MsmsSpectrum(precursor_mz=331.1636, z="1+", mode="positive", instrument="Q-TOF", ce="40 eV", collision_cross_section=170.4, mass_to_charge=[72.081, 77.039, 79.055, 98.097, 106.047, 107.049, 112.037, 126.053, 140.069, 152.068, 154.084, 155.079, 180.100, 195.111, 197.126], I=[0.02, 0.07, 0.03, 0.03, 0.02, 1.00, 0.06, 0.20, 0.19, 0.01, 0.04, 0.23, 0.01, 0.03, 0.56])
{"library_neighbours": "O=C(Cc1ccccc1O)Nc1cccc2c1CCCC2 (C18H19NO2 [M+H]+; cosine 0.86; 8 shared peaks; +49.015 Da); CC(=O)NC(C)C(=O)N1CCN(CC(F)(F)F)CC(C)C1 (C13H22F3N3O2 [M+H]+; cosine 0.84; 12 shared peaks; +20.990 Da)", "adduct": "[M+H]+", "candidate_formulas": "C16H21F3N2O2 (+2.5 ppm), C18H28ClFS (-6.4 ppm), C19H18N6 (-9.0 ppm), C21H21F3 (-9.7 ppm); 47 CHNOPSFCl formulas within 10 ppm", "formula": "C16H21F3N2O2", "fragments": "197.126 C8H16F3N2+, 155.079 C5H10F3N2+, 140.069 C5H9F3N+, 126.053 C4H7F3N+, 107.049 C7H7O+", "groups": "amide, phenol, tertiary amine, benzene ring, trifluoromethyl", "name": "2-(3-hydroxyphenyl)-1-[6-methyl-4-(2,2,2-trifluoroethyl)-1,4-diazepan-1-yl]ethan-1-one", "smiles": "CC1CN(CC(F)(F)F)CCN(C(=O)Cc2cccc(O)c2)C1"}
